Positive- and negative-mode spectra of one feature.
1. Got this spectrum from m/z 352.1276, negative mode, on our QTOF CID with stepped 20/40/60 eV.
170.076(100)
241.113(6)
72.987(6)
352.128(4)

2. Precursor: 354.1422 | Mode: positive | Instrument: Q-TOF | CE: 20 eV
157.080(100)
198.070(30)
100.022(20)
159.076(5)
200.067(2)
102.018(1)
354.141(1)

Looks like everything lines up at 353.1349 from 352.1276 as [M-H]-; 353.1349 from 354.1422 as [M+H]+ neutral.
Best-fit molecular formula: C15H23N5OS2. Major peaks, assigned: from the [M-H]- precursor, 241.113 C10H17N4OS-, 170.076 C7H12N3S-. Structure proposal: CCC(CC)c1nnc(NC(=O)N(CC)CCc2nccs2)s1.
